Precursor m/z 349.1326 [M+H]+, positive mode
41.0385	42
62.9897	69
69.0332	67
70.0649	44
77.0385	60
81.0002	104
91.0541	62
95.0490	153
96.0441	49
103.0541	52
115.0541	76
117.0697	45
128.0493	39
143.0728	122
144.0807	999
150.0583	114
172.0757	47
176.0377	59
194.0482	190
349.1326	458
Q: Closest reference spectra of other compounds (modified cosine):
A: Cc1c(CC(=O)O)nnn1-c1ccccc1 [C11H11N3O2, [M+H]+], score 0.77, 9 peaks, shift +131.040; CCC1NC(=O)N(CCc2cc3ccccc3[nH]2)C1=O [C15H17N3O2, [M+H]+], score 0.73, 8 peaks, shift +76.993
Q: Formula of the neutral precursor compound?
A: C16H20N4O3S
Q: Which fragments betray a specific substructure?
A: 77.0385 = phenyl, 70.0649 = pyrrolinium (proline/pyrrolidine immonium)
Q: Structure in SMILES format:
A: Cc1c(CC(=O)N2CCC(S(C)(=O)=O)C2)nnn1-c1ccccc1
Q: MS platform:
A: Orbitrap ID-X, MSn scans merged into one pseudo-MS2
Q: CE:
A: NCE 15/20/30/40/60 merged
